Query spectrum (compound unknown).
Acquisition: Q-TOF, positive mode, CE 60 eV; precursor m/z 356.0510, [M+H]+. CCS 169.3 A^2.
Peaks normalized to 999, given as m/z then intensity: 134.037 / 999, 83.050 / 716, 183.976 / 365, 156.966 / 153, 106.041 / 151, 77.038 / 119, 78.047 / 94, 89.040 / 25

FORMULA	C15H18BrNO4
SMILES	CC1CC(C(=O)NC(C(=O)O)c2ccccc2Br)C(C)O1
